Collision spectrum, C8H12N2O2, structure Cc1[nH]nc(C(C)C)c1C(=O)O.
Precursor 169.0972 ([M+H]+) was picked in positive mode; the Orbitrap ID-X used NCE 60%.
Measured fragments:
109.0758	49
109.0395	87
108.0678	59
83.0602	100
56.0493	39
43.0542	33
42.0338	48
41.0385	46
